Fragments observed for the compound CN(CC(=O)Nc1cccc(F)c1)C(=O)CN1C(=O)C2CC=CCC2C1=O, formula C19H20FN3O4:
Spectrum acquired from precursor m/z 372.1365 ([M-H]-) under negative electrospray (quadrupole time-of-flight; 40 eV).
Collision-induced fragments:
181.0784 = 1000, 110.0412 = 418, 150.0558 = 165,
261.0886 = 60
